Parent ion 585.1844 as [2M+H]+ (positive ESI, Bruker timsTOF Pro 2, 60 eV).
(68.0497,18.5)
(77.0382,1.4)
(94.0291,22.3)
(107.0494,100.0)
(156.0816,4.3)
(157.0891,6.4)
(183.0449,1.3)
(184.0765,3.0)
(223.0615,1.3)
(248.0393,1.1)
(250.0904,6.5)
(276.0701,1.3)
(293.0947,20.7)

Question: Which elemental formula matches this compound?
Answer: C14H16N2O3S
Question: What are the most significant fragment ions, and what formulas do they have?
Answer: 94.0291 C5H4NO+; 68.0497 C4H6N+
Question: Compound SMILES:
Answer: CCS(=O)(=O)c1ccc(CNC(=O)c2ccc[nH]2)cc1
